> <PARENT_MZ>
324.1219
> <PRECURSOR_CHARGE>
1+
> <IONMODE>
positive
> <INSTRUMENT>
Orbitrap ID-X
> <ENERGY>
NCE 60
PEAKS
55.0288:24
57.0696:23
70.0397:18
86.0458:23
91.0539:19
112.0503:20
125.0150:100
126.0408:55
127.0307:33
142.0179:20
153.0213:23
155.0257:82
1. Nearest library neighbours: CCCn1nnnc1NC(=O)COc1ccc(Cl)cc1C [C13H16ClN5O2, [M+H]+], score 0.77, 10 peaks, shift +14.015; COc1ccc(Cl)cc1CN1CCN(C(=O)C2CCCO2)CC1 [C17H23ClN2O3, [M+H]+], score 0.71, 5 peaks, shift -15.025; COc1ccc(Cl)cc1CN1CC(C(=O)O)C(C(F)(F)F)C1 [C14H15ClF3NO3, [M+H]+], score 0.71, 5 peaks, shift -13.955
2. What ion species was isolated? [M+H]+
3. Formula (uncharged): C14H18ClN5O2
4. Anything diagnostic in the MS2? 125.0150 = chlorobenzyl, 57.0696 = butyl cation
5. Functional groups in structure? amide, benzene ring, aryl chloride
6. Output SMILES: CCCCn1nnc(NC(=O)COc2ccc(Cl)cc2C)n1
